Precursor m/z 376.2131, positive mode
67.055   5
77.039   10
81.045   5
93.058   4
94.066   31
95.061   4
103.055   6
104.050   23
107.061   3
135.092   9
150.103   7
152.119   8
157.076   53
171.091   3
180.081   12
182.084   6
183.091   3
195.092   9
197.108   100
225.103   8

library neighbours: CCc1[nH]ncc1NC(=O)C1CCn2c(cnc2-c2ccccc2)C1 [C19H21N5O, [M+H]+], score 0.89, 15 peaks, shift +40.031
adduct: [M+H]+
formula: C22H25N5O
fragments: 197.108 C13H13N2+; 180.081 C13H10N+; 157.076 C10H9N2+; 104.050 C7H6N+; 94.066 C6H8N+
smiles: O=C(C1CCn2c(cnc2-c2ccccc2)C1)N1CCC(c2ccn[nH]2)CC1
name: 1-{3-phenyl-5H,6H,7H,8H-imidazo[1,5-a]pyridine-7-carbonyl}-4-(1H-pyrazol-5-yl)piperidine
instrument: Bruker timsTOF Pro 2
collision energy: 60 eV
ccs: 197.9
